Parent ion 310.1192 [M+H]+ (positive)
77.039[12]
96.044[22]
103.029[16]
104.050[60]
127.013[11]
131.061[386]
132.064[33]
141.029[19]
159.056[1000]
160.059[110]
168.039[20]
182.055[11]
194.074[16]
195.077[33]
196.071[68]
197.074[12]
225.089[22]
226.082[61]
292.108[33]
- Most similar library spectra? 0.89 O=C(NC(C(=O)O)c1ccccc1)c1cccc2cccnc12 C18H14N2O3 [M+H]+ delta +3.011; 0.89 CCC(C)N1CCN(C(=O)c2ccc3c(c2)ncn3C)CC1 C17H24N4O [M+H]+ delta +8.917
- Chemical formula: C17H15N3O3
- Major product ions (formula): 292.108 C17H14N3O2+; 159.056 C9H7N2O+; 131.061 C8H7N2+; 104.050 C7H6N+
- Structure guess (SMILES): c1(C(=O)Nc2ccc(C(=O)OC)cc2)cn2c(C)cccc2n1
- Which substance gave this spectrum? methyl 4-{5-methylimidazo[1,2-a]pyridine-2-amido}benzoate
- Instrument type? Bruker timsTOF Pro 2
- Collision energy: 40 eV
- Collision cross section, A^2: 172.7
